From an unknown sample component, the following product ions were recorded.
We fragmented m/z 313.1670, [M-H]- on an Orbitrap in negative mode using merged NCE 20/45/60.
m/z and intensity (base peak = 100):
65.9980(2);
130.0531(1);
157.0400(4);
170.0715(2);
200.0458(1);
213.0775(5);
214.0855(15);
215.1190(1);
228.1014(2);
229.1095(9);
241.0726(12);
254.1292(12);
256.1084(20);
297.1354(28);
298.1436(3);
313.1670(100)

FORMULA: C17H22N4O2
SMILES: COc1cc(Nc2ccc(NC(=O)CC(C)C)cc2)nc(C)n1
